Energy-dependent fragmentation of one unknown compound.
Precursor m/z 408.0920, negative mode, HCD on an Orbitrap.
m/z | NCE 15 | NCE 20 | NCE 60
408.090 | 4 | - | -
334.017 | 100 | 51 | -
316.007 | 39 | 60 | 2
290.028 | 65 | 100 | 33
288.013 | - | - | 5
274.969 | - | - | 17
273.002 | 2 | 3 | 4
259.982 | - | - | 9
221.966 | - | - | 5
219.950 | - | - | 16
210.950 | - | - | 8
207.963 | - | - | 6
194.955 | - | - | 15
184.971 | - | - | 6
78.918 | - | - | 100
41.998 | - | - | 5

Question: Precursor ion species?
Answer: [M-H]-
Question: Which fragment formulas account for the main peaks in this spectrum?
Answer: 334.017 C14H13BrN3O2-
Question: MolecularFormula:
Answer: C18H24BrN3O3
Question: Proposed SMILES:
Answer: CC(C)(C)OC(=O)N1C2CCC(C2)C1C(=O)Nc1ccc(Br)cc1N
